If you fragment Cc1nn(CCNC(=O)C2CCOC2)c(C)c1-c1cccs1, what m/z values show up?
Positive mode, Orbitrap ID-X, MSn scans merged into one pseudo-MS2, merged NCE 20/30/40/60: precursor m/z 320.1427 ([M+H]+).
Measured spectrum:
142.0861  100 | 320.1430  27 | 69.0334  24 | 68.0493  20 | 98.0599  17 | 112.0756  14 | 179.0637  13 | 41.0386  10 | 45.0335  6 | 205.0795  5 | 44.0495  2
